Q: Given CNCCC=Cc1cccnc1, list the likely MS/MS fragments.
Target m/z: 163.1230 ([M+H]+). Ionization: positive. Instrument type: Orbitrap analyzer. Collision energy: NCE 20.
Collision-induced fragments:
<pre>
44.0493|5
80.0492|5
84.0805|10
106.0649|28
117.0572|12
120.0806|37
130.0650|61
132.0807|100
163.1231|24
</pre>
